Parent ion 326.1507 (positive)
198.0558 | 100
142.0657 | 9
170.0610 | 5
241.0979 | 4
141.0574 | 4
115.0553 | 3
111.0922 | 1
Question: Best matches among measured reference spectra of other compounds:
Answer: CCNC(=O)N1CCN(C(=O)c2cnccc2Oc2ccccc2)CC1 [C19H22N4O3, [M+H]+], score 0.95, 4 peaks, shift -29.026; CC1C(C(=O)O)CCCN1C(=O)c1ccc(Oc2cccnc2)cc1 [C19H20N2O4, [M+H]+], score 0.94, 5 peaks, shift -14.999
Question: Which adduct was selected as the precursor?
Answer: [M+H]+
Question: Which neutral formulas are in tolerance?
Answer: C18H19N3O3 (+2.4 ppm), C15H26ClF2NS (-2.6 ppm), C10H23N5O5S (+4.4 ppm), C13H20ClN7O (+5.0 ppm), C18H22ClF2N (+7.8 ppm); 39 CHNOPSFCl formulas within 10 ppm
Question: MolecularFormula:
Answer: C18H19N3O3
Question: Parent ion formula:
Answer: C18H20N3O3+
Question: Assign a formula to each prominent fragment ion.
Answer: 241.0979 C14H13N2O2+; 198.0558 C12H8NO2+; 170.0610 C11H8NO+; 142.0657 C10H8N+; 141.0574 C10H7N+
Question: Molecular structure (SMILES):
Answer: CC1CC(=O)NCCN1C(=O)c1ccc(Oc2cccnc2)cc1
Question: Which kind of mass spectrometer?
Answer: Bruker timsTOF Pro 2
Question: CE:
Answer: 40 eV
Question: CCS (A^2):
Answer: 170.5
